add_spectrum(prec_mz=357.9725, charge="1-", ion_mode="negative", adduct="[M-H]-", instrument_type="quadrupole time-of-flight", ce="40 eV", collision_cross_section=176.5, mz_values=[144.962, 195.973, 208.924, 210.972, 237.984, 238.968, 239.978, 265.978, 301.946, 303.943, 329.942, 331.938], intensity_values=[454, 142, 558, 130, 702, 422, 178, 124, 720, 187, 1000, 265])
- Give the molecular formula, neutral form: C14H11Cl2NO4S
- Identify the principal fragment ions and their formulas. 329.942 C12H6Cl2NO4S-; 301.946 C11H6Cl2NO3S-; 208.924 C6H3Cl2O2S-; 144.962 C6H3Cl2-
- Which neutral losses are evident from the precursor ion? C2H4 (ethylene) to 329.942
- Compute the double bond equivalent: 9
- Tentative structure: O=S(=O)(Nc1ccc2c(c1)OCCO2)c1cc(Cl)cc(Cl)c1
